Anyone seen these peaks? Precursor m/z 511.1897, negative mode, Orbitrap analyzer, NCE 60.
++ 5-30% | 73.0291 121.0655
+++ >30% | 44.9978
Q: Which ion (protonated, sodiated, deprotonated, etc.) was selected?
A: [M+HCOO]-
Q: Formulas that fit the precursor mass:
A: C32H25F3 (+1.4 ppm), C25H32ClFO5 (-1.6 ppm), C18H31FN4O7S (+3.8 ppm), C21H28ClFN6O3 (+4.2 ppm); 123 CHNOPSFCl formulas within 5 ppm
Q: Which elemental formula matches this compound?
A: C25H32ClFO5
Q: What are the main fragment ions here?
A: 121.0655 C8H9O-, 73.0291 C3H5O2-, 44.9978 CHO2-
Q: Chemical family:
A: Steroids and steroid derivatives / Pregnane steroids
Q: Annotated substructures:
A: ester; ketone; alcohol; steroid-type tetracycle
Q: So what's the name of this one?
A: Clobetasol propionate
Q: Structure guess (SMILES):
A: C1(=O)C=CC2(C)C(=C1)CCC1C3CC(C)C(OC(=O)CC)(C(=O)CCl)C3(C)CC(O)C12F
